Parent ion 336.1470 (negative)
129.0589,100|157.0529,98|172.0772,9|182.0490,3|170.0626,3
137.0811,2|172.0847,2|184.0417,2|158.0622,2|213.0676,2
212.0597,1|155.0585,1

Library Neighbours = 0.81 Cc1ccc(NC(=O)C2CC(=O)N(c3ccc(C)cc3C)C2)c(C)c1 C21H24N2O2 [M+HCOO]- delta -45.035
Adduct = [M-H]-
Candidate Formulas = C18H19N5O2 (+1.2 ppm), C13H20ClN9 (+3.7 ppm), C15H25F2NO3S (+5.8 ppm), C14H25ClFN3O3 (-7.6 ppm); 38 CHNOPSFCl formulas within 10 ppm
Formula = C18H19N5O2
Groups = amide, methoxy, benzene ring, pyrimidine
Smiles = COc1cccc(-c2c[nH]cc2C(=O)NCCNc2ncccn2)c1
Instrument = Bruker timsTOF Pro 2
Collision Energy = 60 eV
Ccs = 186.0
